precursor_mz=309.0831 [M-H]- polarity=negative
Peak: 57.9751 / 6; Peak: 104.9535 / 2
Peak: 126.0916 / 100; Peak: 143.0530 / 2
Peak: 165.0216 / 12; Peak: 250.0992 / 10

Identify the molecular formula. C15H19ClN2OS. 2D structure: Cc1ccc(NC(=S)NC(=O)C2CCCCC2)cc1Cl. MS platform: Orbitrap ID-X. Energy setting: 30% (normalized).
